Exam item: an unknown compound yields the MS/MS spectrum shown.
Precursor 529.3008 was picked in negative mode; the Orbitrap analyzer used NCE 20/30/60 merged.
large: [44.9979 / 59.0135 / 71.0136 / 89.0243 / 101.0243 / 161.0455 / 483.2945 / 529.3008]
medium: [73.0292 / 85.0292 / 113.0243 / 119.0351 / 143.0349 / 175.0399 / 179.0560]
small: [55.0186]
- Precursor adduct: [M+HCOO]-
- Based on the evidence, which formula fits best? C26H44O8
- Top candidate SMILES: C(C)(=CCO)CCC1C(=C)C(OC2OC(CO)C(O)C(O)C2O)CC2C(C)(C)C(O)CCC12C
- Where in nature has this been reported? Acanthospermum hispidum
